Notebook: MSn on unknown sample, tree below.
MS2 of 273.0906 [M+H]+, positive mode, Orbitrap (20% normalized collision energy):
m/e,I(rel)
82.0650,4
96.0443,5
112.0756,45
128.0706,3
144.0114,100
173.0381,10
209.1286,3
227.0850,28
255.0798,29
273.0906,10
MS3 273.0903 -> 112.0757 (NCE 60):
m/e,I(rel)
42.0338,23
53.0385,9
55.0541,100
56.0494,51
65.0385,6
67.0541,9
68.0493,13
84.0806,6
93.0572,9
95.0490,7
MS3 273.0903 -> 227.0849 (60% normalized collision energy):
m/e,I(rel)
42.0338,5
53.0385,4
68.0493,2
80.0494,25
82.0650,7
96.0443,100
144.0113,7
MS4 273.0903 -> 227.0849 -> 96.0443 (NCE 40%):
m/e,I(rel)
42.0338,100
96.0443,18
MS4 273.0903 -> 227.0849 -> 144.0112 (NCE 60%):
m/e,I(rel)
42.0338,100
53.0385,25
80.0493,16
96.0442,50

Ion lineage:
C11H17N2O4S+ -(C5H7NO3S)-> C6H10NO+
C11H17N2O4S+ -(CH2O2)-> C10H15N2O2S+ -(C5H9NOS)-> C5H6NO+
C11H17N2O4S+ -(CH2O2)-> C10H15N2O2S+ -(C5H9N)-> C5H6NO2S+
{"formula": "C11H16N2O4S", "smiles": "Cn1ccc(S(=O)(=O)N2CCC(C(=O)O)CC2)c1"}
